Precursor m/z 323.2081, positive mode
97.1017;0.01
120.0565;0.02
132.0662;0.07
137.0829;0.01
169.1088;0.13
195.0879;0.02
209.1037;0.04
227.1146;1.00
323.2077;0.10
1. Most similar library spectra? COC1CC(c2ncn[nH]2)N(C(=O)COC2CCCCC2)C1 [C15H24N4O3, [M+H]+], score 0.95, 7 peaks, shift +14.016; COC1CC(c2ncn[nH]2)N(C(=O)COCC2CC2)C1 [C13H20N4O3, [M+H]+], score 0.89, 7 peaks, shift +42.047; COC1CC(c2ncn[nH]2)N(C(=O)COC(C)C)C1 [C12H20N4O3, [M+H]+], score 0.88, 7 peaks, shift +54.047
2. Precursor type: [M+H]+
3. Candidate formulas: C16H26N4O3 (+1.0 ppm), C13H27FN4O4 (-2.5 ppm), C15H31ClN2O3 (-4.6 ppm), C14H23FN8 (-6.7 ppm), C14H25F3N4O (+8.6 ppm); 18 CHNOPSFCl formulas within 10 ppm
4. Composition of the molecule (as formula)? C16H26N4O3
5. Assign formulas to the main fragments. 227.1146 C9H15N4O3+, 209.1037 C9H13N4O2+, 169.1088 C7H13N4O+, 132.0662 C5H10NO3+
6. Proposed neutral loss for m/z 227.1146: C7H12
7. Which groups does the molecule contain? amide, methoxy, pyrrolidine
8. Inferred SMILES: COC1CC(c2ncn[nH]2)N(C(=O)COC2CCC(C)CC2)C1
9. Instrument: Bruker timsTOF Pro 2
10. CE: 20 eV
11. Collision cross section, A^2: 180.8
